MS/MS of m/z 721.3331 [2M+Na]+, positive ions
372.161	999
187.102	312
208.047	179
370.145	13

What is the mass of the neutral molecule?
349.1714
Which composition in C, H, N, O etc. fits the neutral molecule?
C17H21F2N5O
Can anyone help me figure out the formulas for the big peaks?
372.161 C17H21F2N5NaO+
Which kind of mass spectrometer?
Bruker timsTOF Pro 2
Collision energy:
40 eV
CCS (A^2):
268.4
